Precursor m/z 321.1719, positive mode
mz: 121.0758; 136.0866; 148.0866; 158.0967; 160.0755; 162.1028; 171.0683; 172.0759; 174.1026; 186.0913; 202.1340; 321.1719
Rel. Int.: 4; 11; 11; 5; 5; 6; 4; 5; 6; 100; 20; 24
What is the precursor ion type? [M+H]+. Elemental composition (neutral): C19H20N4O. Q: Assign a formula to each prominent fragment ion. 202.1340 C12H16N3+; 186.0913 C12H12NO+; 174.1026 C10H12N3+; 172.0759 C11H10NO+; 162.1028 C9H12N3+; 158.0967 C11H12N+; 148.0866 C8H10N3+; 136.0866 C7H10N3+. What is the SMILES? c1cccc2nc(C3CCCN(c4ncnc5c4CCC5)C3)oc12. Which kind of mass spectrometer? Orbitrap ID-X. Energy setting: 60% (normalized).
